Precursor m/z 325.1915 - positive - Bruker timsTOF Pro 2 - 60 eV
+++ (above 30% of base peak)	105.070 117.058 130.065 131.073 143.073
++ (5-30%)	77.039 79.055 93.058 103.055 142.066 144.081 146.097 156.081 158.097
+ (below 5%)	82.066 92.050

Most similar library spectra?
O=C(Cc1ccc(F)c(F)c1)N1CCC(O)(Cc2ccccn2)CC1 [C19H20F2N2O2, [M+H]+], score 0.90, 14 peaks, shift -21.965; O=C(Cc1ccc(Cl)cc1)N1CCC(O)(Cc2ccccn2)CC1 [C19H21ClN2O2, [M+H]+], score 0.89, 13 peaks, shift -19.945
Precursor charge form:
[M+H]+
Theoretical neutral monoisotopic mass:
324.1838
Possible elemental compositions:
C20H24N2O2 (+1.4 ppm), C14H26F2N2O4 (-5.7 ppm), C16H30ClFO3 (-7.8 ppm), C18H23F3N2 (+8.9 ppm), C15H22F2N6 (-9.8 ppm); 27 CHNOPSFCl formulas within 10 ppm
What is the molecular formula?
C20H24N2O2
Fragmentation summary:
143.073 C10H9N+; 131.073 C9H9N+; 130.065 C9H8N+; 117.058 C8H7N+; 105.070 C8H9+
Diagnostic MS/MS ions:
77.039 = phenyl
SMILES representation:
CC(C(=O)N1CCC(O)(Cc2ccccn2)CC1)c1ccccc1
